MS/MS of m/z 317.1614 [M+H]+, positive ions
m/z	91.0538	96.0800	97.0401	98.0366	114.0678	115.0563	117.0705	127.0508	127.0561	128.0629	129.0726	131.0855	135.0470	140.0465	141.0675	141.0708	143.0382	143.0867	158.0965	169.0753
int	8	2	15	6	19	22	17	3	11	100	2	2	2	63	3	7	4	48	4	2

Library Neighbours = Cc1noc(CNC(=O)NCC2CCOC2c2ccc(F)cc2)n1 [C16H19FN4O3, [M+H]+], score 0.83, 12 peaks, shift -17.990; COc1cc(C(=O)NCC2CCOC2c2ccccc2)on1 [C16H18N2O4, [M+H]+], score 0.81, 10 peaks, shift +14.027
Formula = C16H20N4O3
Name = 3-[(5-methyl-1,2,4-oxadiazol-3-yl)methyl]-1-{[(2R,3S)-2-phenyloxolan-3-yl]methyl}urea
Smiles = Cc1nc(CNC(=O)NCC2CCOC2c2ccccc2)no1
Instrument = Bruker timsTOF Pro 2
Collision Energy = 40 eV
Ccs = 176.6
